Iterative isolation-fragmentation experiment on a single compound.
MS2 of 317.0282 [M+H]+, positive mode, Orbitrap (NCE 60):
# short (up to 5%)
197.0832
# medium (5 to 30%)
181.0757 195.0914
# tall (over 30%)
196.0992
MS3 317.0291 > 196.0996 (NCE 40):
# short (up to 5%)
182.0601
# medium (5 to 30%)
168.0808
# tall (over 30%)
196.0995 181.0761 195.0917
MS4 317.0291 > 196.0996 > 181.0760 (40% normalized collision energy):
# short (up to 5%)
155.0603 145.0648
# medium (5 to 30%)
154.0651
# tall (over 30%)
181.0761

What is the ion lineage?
C15H14BrN2O+ -(C2H2BrO)-> C13H12N2+ -(CH3)-> C12H9N2+
Molecular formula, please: C15H13BrN2O. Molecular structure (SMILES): CC(=O)Nc1ccc2c(c1)c1cc(Br)ccc1n2C.
